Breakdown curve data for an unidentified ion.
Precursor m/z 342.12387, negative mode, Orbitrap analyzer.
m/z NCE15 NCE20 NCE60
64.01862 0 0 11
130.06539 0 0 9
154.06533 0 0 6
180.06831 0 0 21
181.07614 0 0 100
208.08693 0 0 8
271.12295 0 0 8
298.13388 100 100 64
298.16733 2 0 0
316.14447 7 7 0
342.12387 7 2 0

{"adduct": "[M-H]-", "formula": "C21H17N3O2", "smiles": "Cc1ccc(-c2cc(C(=O)O)c3c(-c4ccc(C)cc4)[nH]nc3n2)cc1"}
